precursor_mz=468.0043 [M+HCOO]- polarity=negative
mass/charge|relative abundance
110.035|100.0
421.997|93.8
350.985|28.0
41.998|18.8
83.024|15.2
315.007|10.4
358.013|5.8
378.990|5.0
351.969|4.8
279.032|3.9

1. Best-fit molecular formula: C17H12Cl3N5O2
2. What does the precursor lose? CH2O2 (formic acid from the adduct) to 421.997
3. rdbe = 13
4. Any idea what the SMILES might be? NC(=O)c1nnn(Cc2cc(Cl)c(C(=O)c3ccc(Cl)cc3)c(Cl)c2)c1N
5. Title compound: Carboxyamidotriazole
6. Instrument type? Orbitrap ID-X
7. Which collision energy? stepped or merged NCE 15/20/60
